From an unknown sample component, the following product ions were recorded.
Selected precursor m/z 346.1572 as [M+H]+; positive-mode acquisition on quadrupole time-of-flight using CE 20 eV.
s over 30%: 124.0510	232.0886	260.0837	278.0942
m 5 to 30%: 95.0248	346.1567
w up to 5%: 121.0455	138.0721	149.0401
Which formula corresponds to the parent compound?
C18H20FN3O3
Structure, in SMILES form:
O=C(NCC(C(=O)O)c1ccc(F)cc1)c1ccnn1C1CCCC1
